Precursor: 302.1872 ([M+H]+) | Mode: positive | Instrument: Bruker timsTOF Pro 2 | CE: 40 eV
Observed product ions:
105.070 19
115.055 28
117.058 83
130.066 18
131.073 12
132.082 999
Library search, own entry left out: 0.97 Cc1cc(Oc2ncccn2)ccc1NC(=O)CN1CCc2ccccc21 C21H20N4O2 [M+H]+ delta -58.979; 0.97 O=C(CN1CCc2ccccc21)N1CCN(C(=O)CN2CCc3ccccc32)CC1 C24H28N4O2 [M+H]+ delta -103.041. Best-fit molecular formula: C17H23N3O2. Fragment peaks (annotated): 132.082 C9H10N+, 117.058 C8H7N+. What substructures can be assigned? amide; aniline nitrogen; benzene ring; piperazine. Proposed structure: CC(=O)N1CCN(C(=O)CN2CCc3ccccc32)C(C)C1.
